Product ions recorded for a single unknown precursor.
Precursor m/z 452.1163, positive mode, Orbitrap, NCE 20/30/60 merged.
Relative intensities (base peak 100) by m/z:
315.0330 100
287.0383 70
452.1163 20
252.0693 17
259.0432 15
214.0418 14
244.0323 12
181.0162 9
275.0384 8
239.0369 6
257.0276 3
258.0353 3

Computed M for [M+H]+: 452.1163 - 1.0073 = 451.1090
Elemental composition C24H19ClFN3O3 (-1.9 ppm, RDBE 16), picked from 135 formulas within 5 ppm.
My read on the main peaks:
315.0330 C16H9ClFN2O2+, loss of C8H11NO
287.0383 C15H9ClFN2O+, loss of C9H11NO2
275.0384 C14H9ClFN2O+, loss of C10H11NO2
259.0432 C14H9ClFN2+, loss of C10H11NO3
257.0276 C14H7ClFN2+, loss of C10H13NO3
239.0369 C14H8ClN2+, loss of C10H12FNO3
181.0162 C8H6ClN2O+, loss of C16H14FNO2
Substructures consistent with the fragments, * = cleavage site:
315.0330 *C(=O)Cn1c(=O)nc(-c2ccccc2F)c2cc(Cl)ccc21
287.0383 *Cn1c(=O)nc(-c2ccccc2F)c2cc(Cl)ccc21
275.0384 *n1c(=O)nc(-c2ccccc2F)c2cc(Cl)ccc21
181.0162 *c1nc(=O)n(*)c2ccc(Cl)cc12
Structure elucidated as CCOc1ccccc1NC(=O)Cn1c(=O)nc(-c2ccccc2F)c2cc(Cl)ccc21; its formula is C24H19ClFN3O3.
